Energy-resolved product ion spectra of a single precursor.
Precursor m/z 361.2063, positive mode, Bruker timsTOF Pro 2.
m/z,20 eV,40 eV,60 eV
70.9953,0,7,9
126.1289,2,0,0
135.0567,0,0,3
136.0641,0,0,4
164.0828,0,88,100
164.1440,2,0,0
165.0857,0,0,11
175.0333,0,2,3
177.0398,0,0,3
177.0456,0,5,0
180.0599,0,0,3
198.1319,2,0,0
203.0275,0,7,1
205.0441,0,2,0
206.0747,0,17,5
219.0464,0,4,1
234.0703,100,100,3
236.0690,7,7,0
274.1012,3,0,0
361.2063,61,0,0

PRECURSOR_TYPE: [M+H]+. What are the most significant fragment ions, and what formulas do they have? 234.0703 C11H12N3OS+, 206.0747 C10H12N3S+. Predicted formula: C19H28N4OS. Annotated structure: Cc1nn(C)c(=O)c(-c2nc(CN(CCC(C)C)C3CC3)cs2)c1C.
